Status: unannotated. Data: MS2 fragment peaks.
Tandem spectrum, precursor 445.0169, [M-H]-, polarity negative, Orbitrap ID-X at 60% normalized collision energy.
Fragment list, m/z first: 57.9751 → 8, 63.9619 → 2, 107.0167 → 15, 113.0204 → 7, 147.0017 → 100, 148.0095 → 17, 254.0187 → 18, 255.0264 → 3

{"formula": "C17H16F2N2O4S3", "smiles": "CCCS(=O)(=O)c1nc2ccc(NS(=O)(=O)Cc3cc(F)cc(F)c3)cc2s1", "name": "1-(3,5-DIFLUOROPHENYL)-N-[2-(PROPANE-1-SULFONYL)-1,3-BENZOTHIAZOL-6-YL]METHANESULFONAMIDE"}
